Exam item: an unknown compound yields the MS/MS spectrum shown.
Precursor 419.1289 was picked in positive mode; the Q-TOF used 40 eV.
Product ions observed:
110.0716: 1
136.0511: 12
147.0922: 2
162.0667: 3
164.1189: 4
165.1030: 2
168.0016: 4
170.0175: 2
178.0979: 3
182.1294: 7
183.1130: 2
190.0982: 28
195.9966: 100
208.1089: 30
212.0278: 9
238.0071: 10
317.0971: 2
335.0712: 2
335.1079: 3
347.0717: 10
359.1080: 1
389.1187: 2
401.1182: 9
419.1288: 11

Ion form [M+H]+; neutral M computed as 419.1289 - 1.0073 = 418.1216.
218 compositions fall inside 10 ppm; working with C20H20ClFN4O3 (+2.0 ppm; RDBE 12).
Working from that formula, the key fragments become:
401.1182 C20H19ClFN4O2+, loss of water (H2O)
347.0717 C16H13ClFN4O2+, loss of C4H8O
335.1079 C16H17ClFN4O+, loss of C4H4O2
238.0071 C11H6ClFNO2+, loss of C9H15N3O
212.0278 C10H8ClFNO+, loss of C10H13N3O2
195.9966 C9H4ClFNO+, loss of C11H17N3O2
178.0979 C9H12N3O+, loss of C11H9ClFNO2
168.0016 C8H4ClFN+, loss of C12H17N3O3
Assign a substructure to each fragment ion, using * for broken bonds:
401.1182 *CCCC(C*)c1cc(NC(=O)c2c(-c3c(F)cccc3Cl)noc2C)n(C)n1
347.0717 *C(*)c1cc(NC(=O)c2c(-c3c(F)cccc3Cl)noc2C)n(C)n1
238.0071 *C(=O)c1c(-c2c(F)cccc2Cl)noc1C
212.0278 *c1c(-c2c(F)cccc2Cl)noc1C
Here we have 3-(2-chloro-6-fluorophenyl)-5-methyl-N-[1-methyl-3-(oxan-3-yl)-1H-pyrazol-5-yl]-1,2-oxazole-4-carboxamide, C20H20ClFN4O3, whose SMILES is Cc1onc(-c2c(F)cccc2Cl)c1C(=O)Nc1cc(C2CCCOC2)nn1C.
